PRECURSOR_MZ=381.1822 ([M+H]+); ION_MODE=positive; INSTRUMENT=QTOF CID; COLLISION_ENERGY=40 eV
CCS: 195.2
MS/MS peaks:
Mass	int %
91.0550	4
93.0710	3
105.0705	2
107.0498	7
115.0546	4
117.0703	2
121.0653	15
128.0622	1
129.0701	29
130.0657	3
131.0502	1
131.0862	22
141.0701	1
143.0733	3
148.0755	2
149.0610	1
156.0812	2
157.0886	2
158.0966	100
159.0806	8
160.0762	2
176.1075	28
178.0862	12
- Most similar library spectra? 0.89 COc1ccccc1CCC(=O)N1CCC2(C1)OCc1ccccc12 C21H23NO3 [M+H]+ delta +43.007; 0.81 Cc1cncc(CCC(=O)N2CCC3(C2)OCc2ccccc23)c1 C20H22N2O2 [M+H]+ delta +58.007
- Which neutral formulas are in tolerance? C15H21F5N6 (+0.4 ppm), C22H24N2O4 (+3.5 ppm), C14H28N4O6S (+5.2 ppm); 85 CHNOPSFCl formulas within 10 ppm
- Which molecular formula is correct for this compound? C22H24N2O4
- Major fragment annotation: 176.1075 C11H14NO+; 158.0966 C11H12N+; 129.0701 C10H9+
- Can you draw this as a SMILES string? CNC(=O)COc1cccc(CC(=O)N2CCC3(C2)OCc2ccccc23)c1
- Proposed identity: N-methyl-2-[3-(2-oxo-2-{3H-spiro[2-benzofuran-1,3'-pyrrolidin]-1'-yl}ethyl)phenoxy]acetamide
